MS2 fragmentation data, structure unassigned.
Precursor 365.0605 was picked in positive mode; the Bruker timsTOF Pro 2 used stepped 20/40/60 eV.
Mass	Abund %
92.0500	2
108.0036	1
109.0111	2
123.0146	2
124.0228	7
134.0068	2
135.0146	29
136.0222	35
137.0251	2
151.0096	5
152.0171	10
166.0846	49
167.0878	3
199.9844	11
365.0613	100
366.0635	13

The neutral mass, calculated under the [M+H]+ assumption, is 365.0605 - 1.0073 = 364.0532 Da.
Formula: C14H15F3N2O2S2, +1.4 ppm, RDBE 7 (one of 162 candidates at 10 ppm).
Interpreting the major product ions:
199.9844 C7H6NO2S2+, loss of C7H10F3N
166.0846 C7H11F3N+, loss of C7H5NO2S2
Structural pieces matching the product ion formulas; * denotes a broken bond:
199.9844 *S(=O)(=O)c1cnc2ccsc2c1
166.0846 *N1CCCC(C(F)(F)F)C1C
All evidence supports C14H15F3N2O2S2 with the connectivity CC1C(C(F)(F)F)CCCN1S(=O)(=O)c1cnc2ccsc2c1.
